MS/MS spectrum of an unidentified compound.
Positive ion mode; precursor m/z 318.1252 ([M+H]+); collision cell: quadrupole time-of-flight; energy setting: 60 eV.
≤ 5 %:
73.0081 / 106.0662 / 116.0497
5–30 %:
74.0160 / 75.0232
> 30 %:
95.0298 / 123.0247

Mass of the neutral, [M+H]+ basis: 318.1252 - 1.0073 = 317.1179 Da
Elemental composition C16H16FN3O3 (+1.1 ppm, RDBE 10), picked from 50 formulas within 10 ppm.
Consistent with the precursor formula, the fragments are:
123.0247 C7H4FO+, loss of C9H13N3O2
116.0497 C8H6N+, loss of C8H11FN2O3
95.0298 C6H4F+, loss of C10H13N3O3
75.0232 C6H3+, loss of C10H14FN3O3
Bond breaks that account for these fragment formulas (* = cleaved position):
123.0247 *C(=O)c1ccccc1F
95.0298 *c1ccccc1F
75.0232 *c1ccccc1*
These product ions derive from OC(=O)c1cn[nH]c1C1CCCCN1C(=O)c1ccccc1F, molecular formula C16H16FN3O3.
